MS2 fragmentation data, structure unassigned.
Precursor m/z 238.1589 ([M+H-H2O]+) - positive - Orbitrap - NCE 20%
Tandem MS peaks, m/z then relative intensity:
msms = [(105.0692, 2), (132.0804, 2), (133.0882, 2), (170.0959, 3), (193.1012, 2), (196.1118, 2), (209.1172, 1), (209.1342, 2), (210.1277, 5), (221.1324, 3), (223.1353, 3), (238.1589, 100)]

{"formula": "C17H21NO", "name": "UNII-3I7Q54OZV9", "smiles": "Cc1cccc(C#CC2(O)CCCC3NCCC32)c1"}
